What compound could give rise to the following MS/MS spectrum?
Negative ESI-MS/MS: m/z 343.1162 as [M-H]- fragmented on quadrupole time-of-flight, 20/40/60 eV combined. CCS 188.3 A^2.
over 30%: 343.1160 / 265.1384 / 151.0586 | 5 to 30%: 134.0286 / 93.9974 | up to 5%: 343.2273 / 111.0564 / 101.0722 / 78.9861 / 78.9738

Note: [M-H]- assumed; M = 343.1162 + 1.0073 = 344.1235 Da.
10 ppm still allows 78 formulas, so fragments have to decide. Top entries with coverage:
C15H24N2O3S2 +1.9 ppm, 100%
C10H19F3N6O2S -2.2 ppm, 100%
C11H20F3N4O3P +2.8 ppm, 100%
Tie-break: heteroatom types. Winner C15H24N2O3S2 (+1.9 ppm, RDBE 5); runner-up C10H19F3N6O2S needs more element kinds.
Assign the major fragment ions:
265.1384 C14H21N2OS-, loss of CH2O2S
151.0586 C9H11S-, loss of C6H12N2O3S
134.0286 C4H8NO2S-, loss of C11H15NOS
93.9974 CH4NO2S-, loss of C14H19NOS
78.9738 HNO2S-, loss of C15H22NOS
Bond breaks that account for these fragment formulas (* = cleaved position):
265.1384 *NC(C)(C)C(=O)NCc1cc2c(s1)CCCCC2
151.0586 *c1cc2c(s1)CCCCC2
134.0286 *C(C)(C)NS(C)(=O)=O
93.9974 *NS(C)(=O)=O
Pretty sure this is CC(C)(NS(C)(=O)=O)C(=O)NCc1cc2c(s1)CCCCC2 - formula checks out as C15H24N2O3S2.
